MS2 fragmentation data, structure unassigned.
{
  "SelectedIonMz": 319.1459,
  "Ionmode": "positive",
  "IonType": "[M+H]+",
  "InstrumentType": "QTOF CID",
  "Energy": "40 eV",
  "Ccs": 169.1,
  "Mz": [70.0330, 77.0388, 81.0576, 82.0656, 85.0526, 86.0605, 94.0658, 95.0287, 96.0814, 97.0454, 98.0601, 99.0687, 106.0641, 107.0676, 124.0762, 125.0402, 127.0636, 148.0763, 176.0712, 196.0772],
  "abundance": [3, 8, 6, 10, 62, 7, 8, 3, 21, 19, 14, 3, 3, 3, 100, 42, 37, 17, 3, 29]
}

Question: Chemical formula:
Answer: C17H19FN2O3
Question: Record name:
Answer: 2-(2-fluorophenoxy)-1-[3-(1-methyl-1H-pyrrol-2-yl)morpholin-4-yl]ethan-1-one
Question: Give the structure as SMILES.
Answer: Cn1cccc1C1COCCN1C(=O)COc1ccccc1F
